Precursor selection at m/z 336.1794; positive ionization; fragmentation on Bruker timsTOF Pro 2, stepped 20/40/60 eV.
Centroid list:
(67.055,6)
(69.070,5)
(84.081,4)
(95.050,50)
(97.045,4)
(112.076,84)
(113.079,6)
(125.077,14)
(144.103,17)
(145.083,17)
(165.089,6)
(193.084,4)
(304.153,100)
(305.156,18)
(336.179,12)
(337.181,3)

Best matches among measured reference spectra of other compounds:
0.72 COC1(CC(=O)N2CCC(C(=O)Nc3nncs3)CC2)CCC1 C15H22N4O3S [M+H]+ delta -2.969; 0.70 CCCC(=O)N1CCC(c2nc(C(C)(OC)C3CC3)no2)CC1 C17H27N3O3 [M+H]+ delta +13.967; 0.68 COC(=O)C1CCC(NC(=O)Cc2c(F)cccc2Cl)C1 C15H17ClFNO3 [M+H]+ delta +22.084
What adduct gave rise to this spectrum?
[M+H]+
Possible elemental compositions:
C19H26FNOS (+0.6 ppm), C11H22FN7O4 (+1.2 ppm), C16H24F3NO3 (+3.9 ppm), C13H25N3O7 (+8.6 ppm); 29 CHNOPSFCl formulas within 10 ppm
So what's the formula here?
C16H24F3NO3
What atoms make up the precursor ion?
C16H25F3NO3+
Assign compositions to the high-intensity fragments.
304.153 C15H21F3NO2+; 112.076 C6H10NO+; 95.050 C6H7O+
Structure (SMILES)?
COC(=O)C1CCCC1NC(=O)CC1CCC(C(F)(F)F)CC1
Identify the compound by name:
methyl 2-{2-[4-(trifluoromethyl)cyclohexyl]acetamido}cyclopentane-1-carboxylate
